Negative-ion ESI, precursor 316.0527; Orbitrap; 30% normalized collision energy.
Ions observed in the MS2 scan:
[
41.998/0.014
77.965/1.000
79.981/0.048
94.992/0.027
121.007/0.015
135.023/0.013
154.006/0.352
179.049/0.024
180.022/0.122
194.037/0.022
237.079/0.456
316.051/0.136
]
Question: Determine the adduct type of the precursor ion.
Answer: [M-H]-
Question: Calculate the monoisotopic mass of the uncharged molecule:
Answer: 317.0601
Question: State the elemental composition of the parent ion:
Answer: C12H15ClN3O3S-
Question: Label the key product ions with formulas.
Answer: 237.079 C12H14ClN2O-, 180.022 C9H7ClNO-, 154.006 C7H5ClNO-, 79.981 H2NO2S-, 77.965 NO2S-
Question: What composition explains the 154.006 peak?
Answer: C7H5ClNO-
Question: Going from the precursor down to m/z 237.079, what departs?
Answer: HNO2S
Question: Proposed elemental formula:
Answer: C12H16ClN3O3S
Question: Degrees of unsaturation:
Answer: 6
Question: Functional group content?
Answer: amide, sulfonamide, benzene ring, aryl chloride
Question: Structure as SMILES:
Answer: NS(=O)(=O)N1CCCN(C(=O)c2ccc(Cl)cc2)CC1
